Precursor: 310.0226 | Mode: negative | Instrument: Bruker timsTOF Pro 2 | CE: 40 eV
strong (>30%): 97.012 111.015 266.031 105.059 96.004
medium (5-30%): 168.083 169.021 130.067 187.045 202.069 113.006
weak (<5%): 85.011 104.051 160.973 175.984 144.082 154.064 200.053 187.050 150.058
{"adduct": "[M-H]-", "formula": "C13H13NO4S2", "smiles": "Cc1ccc(NS(=O)(=O)c2ccc(C)s2)c(C(=O)O)c1"}
